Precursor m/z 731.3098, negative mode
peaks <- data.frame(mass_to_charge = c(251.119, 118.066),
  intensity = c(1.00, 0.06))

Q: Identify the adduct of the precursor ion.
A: [2M-H]-
Q: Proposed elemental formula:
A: C21H22N2O4
Q: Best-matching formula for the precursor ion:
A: C42H43N4O8-
Q: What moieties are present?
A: carboxylic acid, amide, benzene ring
Q: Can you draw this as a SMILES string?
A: CC(C)(C(=O)O)C(=O)Nc1ccc(CC(=O)N2CCc3ccccc32)cc1
Q: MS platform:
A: Bruker timsTOF Pro 2
Q: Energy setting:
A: 60 eV
Q: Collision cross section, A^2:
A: 257.7
